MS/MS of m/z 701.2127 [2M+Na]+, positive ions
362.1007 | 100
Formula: C19H17NO5
Fragments: 362.1007 C19H17NNaO5+
Instrument: Bruker timsTOF Pro 2
Collision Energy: stepped 20/40/60 eV
Ccs: 253.9
